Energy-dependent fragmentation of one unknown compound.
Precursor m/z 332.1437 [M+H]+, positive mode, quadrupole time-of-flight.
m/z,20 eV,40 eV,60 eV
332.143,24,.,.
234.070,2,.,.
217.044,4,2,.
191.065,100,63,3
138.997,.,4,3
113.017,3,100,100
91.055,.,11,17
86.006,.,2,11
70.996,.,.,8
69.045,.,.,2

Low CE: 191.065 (C10H11N2S+) most intense. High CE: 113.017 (C4H5N2S+) most intense.
fragments: 191.065 C10H11N2S+; 113.017 C4H5N2S+; 91.055 C7H7+; 86.006 C3H4NS+
formula: C17H21N3O2S
smiles: O=C(Nc1nc(Cc2ccccc2)cs1)NC1CCC(O)CC1
